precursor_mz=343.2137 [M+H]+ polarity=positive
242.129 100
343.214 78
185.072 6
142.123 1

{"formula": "C19H26N4O2", "fragments": "242.129 C14H16N3O+, 185.072 C11H9N2O+", "smiles": "CC(CNC(=O)c1cnn(C)c1-c1ccccc1)N1CCOCC1C", "instrument": "Bruker timsTOF Pro 2", "collision_energy": "20 eV", "ccs": "183.5"}
